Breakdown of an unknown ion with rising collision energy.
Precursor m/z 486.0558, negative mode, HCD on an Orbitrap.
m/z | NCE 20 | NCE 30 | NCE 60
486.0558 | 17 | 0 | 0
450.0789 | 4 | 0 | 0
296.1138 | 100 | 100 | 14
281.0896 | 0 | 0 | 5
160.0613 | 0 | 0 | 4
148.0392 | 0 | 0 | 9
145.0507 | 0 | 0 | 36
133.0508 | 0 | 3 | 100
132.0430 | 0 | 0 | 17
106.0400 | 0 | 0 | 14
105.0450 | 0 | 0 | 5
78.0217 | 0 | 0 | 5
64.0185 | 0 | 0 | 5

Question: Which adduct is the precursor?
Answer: [M-H]-
Question: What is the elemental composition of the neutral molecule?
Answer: C22H19Cl2N5O2S
Question: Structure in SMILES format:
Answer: COc1ccc(C(=O)NCCc2nnc3ccc(SCc4ccc(Cl)cc4Cl)nn23)cc1
